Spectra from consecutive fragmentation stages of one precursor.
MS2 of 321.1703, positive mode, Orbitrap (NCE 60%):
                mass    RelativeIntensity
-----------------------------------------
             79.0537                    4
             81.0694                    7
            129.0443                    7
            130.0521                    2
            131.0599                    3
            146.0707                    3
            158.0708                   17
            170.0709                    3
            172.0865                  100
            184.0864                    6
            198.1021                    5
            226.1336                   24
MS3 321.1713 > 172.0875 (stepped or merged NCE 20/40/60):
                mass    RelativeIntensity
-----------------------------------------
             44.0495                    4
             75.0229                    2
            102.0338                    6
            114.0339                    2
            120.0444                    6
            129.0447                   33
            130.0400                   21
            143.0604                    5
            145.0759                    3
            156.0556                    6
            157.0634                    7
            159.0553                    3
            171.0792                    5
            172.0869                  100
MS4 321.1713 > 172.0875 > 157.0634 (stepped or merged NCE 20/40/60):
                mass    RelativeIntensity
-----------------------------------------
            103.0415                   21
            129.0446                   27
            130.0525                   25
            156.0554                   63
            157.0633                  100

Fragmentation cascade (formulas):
C19H21N4O+ -(C9H11NO)-> C10H10N3+ -(CH3)-> C9H7N3+
Q: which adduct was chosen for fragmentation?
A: [M+H]+
Q: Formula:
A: C19H20N4O
Q: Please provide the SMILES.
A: c1ccc2c(N3CCCC(COc4ccncc4)C3)ncnc2c1
